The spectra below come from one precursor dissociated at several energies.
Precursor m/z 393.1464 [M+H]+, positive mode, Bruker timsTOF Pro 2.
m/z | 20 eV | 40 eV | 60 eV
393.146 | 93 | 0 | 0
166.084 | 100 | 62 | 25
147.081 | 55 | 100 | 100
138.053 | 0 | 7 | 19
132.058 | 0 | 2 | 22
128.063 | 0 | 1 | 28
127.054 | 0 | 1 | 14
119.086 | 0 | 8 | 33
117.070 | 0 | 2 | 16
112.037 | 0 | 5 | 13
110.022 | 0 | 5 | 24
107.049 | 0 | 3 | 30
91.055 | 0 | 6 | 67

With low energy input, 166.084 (C7H11F3N+) is the prominent product ion; with high energy input, 147.081 (C10H11O+) is.
FRAGMENTS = 166.084 C7H11F3N+; 147.081 C10H11O+; 138.053 C5H7F3N+; 127.054 C10H7+; 119.086 C9H11+; 117.070 C9H9+; 112.037 C3H5F3N+; 110.022 C3H3F3N+
FORMULA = C17H23F3N2O3S
SMILES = O=S(=O)(CCc1ccc2c(c1)CCO2)NC1CCN(CC(F)(F)F)CC1
NAME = 2-(2,3-dihydro-1-benzofuran-5-yl)-N-[1-(2,2,2-trifluoroethyl)piperidin-4-yl]ethane-1-sulfonamide
